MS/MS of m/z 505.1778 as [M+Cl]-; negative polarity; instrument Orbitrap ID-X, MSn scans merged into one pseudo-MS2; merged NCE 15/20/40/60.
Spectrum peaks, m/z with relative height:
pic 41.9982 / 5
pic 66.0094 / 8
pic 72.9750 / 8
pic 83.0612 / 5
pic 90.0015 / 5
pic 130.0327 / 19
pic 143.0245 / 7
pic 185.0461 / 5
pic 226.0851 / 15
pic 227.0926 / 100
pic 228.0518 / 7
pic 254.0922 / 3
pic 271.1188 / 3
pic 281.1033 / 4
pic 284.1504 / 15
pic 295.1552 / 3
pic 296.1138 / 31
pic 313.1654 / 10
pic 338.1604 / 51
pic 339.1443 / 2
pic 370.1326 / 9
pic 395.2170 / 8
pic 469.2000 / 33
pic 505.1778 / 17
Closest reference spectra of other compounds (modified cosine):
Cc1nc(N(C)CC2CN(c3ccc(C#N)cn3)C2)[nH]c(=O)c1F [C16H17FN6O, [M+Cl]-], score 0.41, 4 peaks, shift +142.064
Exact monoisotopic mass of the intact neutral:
470.2100
So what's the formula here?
C23H30N6O3S
What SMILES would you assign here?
CCCn1c(=O)c2ccc(C(=O)NC3CCCC3)cc2n2c(SCC(=O)NC(C)C)nnc12
